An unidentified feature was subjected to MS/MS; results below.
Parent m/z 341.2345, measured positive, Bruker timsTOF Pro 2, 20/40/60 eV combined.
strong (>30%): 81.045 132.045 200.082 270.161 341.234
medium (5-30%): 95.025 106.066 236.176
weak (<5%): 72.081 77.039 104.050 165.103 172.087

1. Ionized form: [M+H]+
2. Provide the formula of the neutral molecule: C20H28N4O
3. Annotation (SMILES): CCC(CC)n1ccc(C(=O)Nc2ccccc2CN2CCCC2)n1
